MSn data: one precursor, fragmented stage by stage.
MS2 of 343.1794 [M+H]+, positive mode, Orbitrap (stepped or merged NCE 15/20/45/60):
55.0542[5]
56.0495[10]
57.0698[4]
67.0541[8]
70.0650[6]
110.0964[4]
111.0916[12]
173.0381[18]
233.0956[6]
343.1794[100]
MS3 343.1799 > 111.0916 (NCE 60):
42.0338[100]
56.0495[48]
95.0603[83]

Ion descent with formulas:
C15H27N4O3S+ -(C9H16N2O3S)-> C6H11N2+
{"formula": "C15H26N4O3S", "smiles": "Cc1nn(C)c(C)c1S(=O)(=O)NC1CCN(C2CCOCC2)C1"}
